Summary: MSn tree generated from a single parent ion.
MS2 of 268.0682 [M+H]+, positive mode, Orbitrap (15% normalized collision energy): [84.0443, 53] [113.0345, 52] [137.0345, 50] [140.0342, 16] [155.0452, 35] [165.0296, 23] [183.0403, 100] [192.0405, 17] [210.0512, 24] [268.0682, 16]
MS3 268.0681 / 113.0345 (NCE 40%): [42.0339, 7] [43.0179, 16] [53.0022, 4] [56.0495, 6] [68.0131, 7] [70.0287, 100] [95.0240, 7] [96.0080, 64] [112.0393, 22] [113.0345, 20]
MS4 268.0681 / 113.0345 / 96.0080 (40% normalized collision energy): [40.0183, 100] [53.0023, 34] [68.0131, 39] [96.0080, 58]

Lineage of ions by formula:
C9H10N5O5+, minus C5H5N3O3 gives C4H5N2O2+, minus H3N gives C4H2NO2+
1. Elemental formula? C9H9N5O5
2. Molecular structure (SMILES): [N-]=[N+]=NC1(CO)OC2C(Oc3nc(=O)ccn32)C1O
